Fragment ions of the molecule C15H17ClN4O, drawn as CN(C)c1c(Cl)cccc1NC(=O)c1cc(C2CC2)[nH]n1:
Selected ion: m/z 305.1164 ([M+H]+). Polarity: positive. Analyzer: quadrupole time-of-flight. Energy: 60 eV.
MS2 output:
peak_mz, Abund, assignment
77.039, 1.00, C6H5+
79.018, 0.03, 
79.055, 0.03, 
80.050, 0.07, 
135.056, 0.52, C7H7N2O+
141.021, 0.05, 
153.022, 0.07, C7H6ClN2+
156.045, 0.08, 
Collision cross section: 170.7
